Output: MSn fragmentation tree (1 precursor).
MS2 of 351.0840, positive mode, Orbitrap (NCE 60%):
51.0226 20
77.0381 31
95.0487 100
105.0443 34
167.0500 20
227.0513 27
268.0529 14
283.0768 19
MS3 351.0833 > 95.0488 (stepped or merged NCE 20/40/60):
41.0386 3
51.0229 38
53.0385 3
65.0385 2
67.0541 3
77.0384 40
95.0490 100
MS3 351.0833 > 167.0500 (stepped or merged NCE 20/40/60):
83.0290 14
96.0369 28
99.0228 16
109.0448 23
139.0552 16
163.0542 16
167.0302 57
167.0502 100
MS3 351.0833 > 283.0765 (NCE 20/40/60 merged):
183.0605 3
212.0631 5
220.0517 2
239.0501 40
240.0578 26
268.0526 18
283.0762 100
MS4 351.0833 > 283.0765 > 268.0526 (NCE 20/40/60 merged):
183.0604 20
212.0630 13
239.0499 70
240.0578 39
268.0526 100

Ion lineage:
C18H14F3O4+ -(C12H7F3O3)-> C6H7O+
C18H14F3O4+ -(CH2F2O)-> C17H12FO3+ -(CH3)-> C16H9FO3+
adduct: [M+H]+
formula: C18H13F3O4
smiles: COc1cc(C)c2c(=O)c(Oc3ccccc3)c(C(F)(F)F)oc2c1
